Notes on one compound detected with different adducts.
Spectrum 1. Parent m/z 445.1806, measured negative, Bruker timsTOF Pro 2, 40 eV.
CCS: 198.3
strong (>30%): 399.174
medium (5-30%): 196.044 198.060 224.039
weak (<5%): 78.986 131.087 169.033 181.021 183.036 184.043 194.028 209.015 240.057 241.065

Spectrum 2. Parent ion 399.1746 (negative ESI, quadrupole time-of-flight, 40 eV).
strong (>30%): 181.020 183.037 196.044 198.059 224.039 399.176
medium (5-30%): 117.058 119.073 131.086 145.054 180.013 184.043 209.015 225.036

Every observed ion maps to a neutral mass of 400.1824 from 445.1806 as [M+HCOO]-, 400.1819 from 399.1746 as [M-H]-.
1. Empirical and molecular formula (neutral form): C22H28N2O3S
2. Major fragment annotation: from the [M-H]- precursor, 224.039 C10H10NO3S-, 198.059 C9H12NO2S-, 196.044 C9H10NO2S-, 183.037 C8H9NO2S-, 181.020 C8H7NO2S-
3. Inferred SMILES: Cc1ccc(S(C)(=O)=O)cc1NCC(=O)NC(C)c1ccc2c(c1)CCCC2
4. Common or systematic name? 2-[(5-methanesulfonyl-2-methylphenyl)amino]-N-[1-(5,6,7,8-tetrahydronaphthalen-2-yl)ethyl]acetamide
